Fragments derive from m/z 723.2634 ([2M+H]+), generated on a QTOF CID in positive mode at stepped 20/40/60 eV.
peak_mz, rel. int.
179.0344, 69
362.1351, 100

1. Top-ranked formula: C17H19N3O6
2. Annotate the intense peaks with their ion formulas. 362.1351 C17H20N3O6+; 179.0344 C9H7O4+
3. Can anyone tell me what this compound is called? 2-(4-{2-ethyl-1,3-dioxo-octahydroimidazo[1,5-a]pyrazine-7-carbonyl}phenoxy)acetic acid
4. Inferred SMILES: CCN1C(=O)C2CN(C(=O)c3ccc(OCC(=O)O)cc3)CCN2C1=O
